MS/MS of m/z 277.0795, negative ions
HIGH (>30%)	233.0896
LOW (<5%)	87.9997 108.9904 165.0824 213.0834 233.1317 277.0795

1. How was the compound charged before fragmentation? [M-H]-
2. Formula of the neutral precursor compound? C11H13F3N2O3
3. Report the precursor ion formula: C11H12F3N2O3-
4. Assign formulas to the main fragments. 233.0896 C10H12F3N2O-
5. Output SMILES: CC1CCCN(c2nc(C(F)(F)F)c(C(=O)O)o2)C1
6. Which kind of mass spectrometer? Orbitrap ID-X
7. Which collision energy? 20% (normalized)
